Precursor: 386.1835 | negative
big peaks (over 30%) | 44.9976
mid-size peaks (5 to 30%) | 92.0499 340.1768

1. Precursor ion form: [M+HCOO]-
2. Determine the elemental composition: C18H23N5O2
3. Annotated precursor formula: C19H24N5O4-
4. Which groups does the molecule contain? amide, pyridine, pyrrolidine
5. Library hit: N-[1-(3-PROPOXYPYRAZIN-2-YL)PYRROLIDIN-3-YL]-2-(PYRIDIN-3-YL)ACETAMIDE
6. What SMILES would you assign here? CCCOc1nccnc1N1CCC(NC(=O)Cc2cccnc2)C1
7. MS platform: Orbitrap ID-X
8. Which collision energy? NCE 20
